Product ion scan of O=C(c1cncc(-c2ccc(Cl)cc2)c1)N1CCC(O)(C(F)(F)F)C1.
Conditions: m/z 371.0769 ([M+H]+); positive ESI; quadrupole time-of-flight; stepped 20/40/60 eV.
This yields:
# MZ,Height
127.0545,0.08
128.0618,0.10
154.0654,0.15
155.0733,0.23
163.0315,0.02
188.0265,0.05
189.0337,0.03
190.0422,0.17
191.0393,0.03
218.0373,0.47
371.0776,1.00
CCS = 189.2
